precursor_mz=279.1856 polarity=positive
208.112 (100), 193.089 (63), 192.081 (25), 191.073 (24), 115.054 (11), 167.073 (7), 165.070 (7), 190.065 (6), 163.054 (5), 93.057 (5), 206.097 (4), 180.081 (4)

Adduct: [M+H]+. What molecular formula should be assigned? C19H22N2. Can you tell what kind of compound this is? Benzenoids > Benzene and substituted derivatives > Styrenes. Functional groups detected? tertiary amine; benzene ring; pyridine; pyrrolidine. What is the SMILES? Cc1ccc(C(=CCN2CCCC2)c2ccccn2)cc1. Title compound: triprolidine. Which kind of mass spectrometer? Orbitrap ID-X, MSn scans merged into one pseudo-MS2. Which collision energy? stepped or merged NCE 15/20/30/40/60.
